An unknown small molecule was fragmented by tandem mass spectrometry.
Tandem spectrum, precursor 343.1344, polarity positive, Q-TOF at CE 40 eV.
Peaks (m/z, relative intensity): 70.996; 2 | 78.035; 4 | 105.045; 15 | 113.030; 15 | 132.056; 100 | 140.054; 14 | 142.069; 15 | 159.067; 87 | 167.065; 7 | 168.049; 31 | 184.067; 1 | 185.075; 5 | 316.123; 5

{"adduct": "[M+H]+", "precursor_ion": "C16H19N6OS+", "fragments": "185.075 C8H13N2OS+, 168.049 C8H10NOS+, 167.065 C8H11N2S+, 159.067 C8H7N4+, 142.069 C7H12NS+, 140.054 C7H10NS+, 113.030 C5H7NS+, 105.045 C6H5N2+", "formula": "C16H18N6OS", "groups": "amide, pyridine, thiazole", "smiles": "CCCc1nc(C)c(C(=O)NCc2ccc(-n3cncn3)nc2)s1"}
